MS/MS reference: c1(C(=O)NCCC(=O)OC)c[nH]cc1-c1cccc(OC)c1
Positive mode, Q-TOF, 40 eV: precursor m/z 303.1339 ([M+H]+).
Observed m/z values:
#mass/charge  height  ion
115.0546  3
129.0580  3  C9H7N+
142.0653  3  C10H8N+
145.0650  7
157.0526  12  C10H7NO+
172.0763  22  C11H10NO+
185.0477  23  C11H7NO2+
200.0711  100  C12H10NO2+
